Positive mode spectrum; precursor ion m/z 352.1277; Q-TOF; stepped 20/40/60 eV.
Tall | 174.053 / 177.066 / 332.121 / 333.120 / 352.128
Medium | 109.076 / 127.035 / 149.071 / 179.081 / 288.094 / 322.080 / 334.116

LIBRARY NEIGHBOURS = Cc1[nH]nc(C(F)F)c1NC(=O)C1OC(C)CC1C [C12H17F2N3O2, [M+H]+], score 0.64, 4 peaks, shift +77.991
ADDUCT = [M+H-NH3]+
NEUTRAL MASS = 368.1460
CANDIDATE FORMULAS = C17H19F3N4O2 (+2.6 ppm), C15H24N6OS2 (+4.5 ppm), C12H26ClN6O3P (-6.2 ppm), C11H24F4N4O3S (-9.6 ppm); 88 CHNOPSFCl formulas within 10 ppm
FORMULA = C17H19F3N4O2
NEUTRAL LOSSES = FH (hydrogen fluoride) to 332.121
GROUPS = amide, primary amine, benzene ring, trifluoromethyl
SMILES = CCc1n[nH]c(=O)c(C(=O)Nc2cc(CN)cc(C(F)(F)F)c2)c1CC
